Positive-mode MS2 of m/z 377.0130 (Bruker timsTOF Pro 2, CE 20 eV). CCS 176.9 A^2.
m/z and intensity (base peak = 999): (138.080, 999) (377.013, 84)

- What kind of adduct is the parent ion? [M+H]+
- Precursor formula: C14H15Cl2N2O4S+
- The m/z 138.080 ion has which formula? C7H10N2O+
- If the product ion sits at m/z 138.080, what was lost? C7H5Cl2O3S
- Give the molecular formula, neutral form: C14H14Cl2N2O4S
- Double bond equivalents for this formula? 8
- Which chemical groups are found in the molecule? methoxy; sulfonamide; benzene ring; pyridine; aryl chloride
- Title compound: 2,5-dichloro-N-(1,4-dimethyl-2-oxo-1,2-dihydropyridin-3-yl)-4-methoxybenzene-1-sulfonamide
- Proposed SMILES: COc1cc(Cl)c(S(=O)(=O)Nc2c(C)ccn(C)c2=O)cc1Cl
